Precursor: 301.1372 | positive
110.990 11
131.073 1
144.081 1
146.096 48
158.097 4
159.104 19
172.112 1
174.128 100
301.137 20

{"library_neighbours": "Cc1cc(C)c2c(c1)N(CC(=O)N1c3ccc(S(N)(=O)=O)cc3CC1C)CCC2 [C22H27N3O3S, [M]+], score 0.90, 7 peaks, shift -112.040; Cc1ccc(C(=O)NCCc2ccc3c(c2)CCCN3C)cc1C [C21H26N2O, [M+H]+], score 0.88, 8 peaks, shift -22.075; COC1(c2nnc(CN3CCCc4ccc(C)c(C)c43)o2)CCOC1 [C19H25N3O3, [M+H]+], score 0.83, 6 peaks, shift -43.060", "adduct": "[M+H]+", "neutral_mass": "300.1296", "formula": "C17H20N2OS", "fragments": "174.128 C12H16N+; 159.104 C11H13N+; 146.096 C10H12N+", "groups": "amide, aniline nitrogen, benzene ring, thiophene", "smiles": "c1cc2c(cc1CCNC(=O)c1cccs1)CCCN2C", "instrument": "Orbitrap ID-X", "collision_energy": "NCE 20/30/60 merged"}
